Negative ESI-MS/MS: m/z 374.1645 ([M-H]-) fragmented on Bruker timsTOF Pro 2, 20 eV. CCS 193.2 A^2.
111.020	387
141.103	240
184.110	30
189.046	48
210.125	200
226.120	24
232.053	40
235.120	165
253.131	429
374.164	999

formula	C18H22FN5O3
fragments	235.120 C11H15N4O2-, 232.053 C11H7FN3O2-, 210.125 C10H16N3O2-, 141.103 C7H13N2O-
smiles	CC(NC(=O)N1CCCC(CC(N)=O)C1)c1nc(-c2cccc(F)c2)no1
